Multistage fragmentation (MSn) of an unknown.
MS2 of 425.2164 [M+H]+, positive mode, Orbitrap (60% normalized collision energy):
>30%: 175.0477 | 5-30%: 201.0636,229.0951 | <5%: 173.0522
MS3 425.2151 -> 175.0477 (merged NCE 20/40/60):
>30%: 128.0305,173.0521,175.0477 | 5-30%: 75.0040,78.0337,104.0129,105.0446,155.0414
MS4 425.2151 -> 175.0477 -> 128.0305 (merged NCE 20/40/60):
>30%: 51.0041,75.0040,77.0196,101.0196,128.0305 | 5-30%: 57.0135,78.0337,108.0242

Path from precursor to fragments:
C21H28F3N4O2+ -(C14H22N2O2)-> C7H6F3N2+ -(CH2FN)-> C6H4F2N+
Question: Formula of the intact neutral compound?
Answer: C21H27F3N4O2
Question: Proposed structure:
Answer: c1cc(N2CCC(OCC#CCN3CCN(C(C)=O)CC3)CC2)nc(C(F)(F)F)c1
Question: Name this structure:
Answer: 1-{4-[4-({1-[6-(trifluoromethyl)pyridin-2-yl]piperidin-4-yl}oxy)but-2-yn-1-yl]piperazin-1-yl}ethan-1-one
